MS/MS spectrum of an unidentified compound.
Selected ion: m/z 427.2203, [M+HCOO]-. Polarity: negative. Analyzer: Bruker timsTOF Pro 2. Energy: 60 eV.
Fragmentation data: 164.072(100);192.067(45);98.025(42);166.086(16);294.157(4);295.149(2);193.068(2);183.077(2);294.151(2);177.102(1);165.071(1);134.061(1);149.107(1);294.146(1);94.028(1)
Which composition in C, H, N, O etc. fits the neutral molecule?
C18H30N4O5
Structure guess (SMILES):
CC(=O)NCCNC(=O)CCC(=O)N1CCCCC1C(=O)N1CCOCC1
What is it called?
N-(2-acetamidoethyl)-4-[2-(morpholine-4-carbonyl)piperidin-1-yl]-4-oxobutanamide
